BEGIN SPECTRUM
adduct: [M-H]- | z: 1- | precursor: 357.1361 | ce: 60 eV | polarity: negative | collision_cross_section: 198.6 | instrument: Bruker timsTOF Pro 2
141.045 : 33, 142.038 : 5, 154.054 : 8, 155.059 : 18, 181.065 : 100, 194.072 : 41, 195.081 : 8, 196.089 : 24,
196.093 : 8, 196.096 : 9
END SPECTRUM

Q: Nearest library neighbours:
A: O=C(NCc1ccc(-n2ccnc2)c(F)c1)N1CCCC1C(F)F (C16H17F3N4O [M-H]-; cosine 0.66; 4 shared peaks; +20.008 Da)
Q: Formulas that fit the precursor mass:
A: C21H18N4O2 (+1.1 ppm), C13H22N6O4S (+2.9 ppm), C12H24ClFN4O5 (+4.1 ppm), C13H25ClF2N4OS (+7.8 ppm); 79 CHNOPSFCl formulas within 10 ppm
Q: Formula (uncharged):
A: C21H18N4O2
Q: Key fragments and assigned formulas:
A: 155.059 C10H7N2-; 154.054 C10H6N2-; 141.045 C9H5N2-
Q: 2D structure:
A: c1cc(-c2cc(C(=O)Nc3cccc(-c4nccn4C)c3)on2)ccc1C
